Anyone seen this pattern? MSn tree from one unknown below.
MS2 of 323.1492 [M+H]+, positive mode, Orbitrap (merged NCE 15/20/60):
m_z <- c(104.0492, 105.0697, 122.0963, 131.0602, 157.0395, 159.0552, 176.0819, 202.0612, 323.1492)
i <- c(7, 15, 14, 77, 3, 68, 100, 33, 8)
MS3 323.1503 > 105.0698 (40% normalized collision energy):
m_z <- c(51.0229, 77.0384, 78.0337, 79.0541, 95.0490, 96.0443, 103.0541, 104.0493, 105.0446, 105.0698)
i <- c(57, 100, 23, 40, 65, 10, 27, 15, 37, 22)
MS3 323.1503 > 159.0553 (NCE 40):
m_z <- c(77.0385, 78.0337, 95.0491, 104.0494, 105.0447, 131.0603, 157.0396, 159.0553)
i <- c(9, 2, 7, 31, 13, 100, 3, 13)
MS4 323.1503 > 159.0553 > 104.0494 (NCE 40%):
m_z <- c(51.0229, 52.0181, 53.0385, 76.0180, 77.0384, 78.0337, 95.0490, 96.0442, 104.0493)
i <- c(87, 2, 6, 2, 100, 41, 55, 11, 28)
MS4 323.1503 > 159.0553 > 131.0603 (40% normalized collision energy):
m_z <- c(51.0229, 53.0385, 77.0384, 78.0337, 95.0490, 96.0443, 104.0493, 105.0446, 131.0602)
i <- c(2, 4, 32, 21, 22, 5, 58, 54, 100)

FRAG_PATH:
C18H19N4O2+ -(C10H10N4O2)-> C8H9+
C18H19N4O2+ -(C9H12N2O)-> C9H7N2O+ -(C2HNO)-> C7H6N+
C18H19N4O2+ -(C9H12N2O)-> C9H7N2O+ -(CO)-> C8H7N2+
1. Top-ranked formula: C18H18N4O2
2. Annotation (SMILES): O=C(NCCc1ccccc1)NCc1nccnc1-c1ccoc1
